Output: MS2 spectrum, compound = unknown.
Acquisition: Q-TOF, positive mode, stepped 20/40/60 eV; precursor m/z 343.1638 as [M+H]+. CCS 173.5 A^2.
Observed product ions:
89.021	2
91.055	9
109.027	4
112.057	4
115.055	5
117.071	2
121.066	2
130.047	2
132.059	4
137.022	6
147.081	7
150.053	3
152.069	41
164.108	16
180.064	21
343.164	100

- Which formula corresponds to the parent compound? C17H21F3N2O2
- Structure, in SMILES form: COc1cccc(C2(NC(=O)C3CN(C)CC3C(F)(F)F)CC2)c1
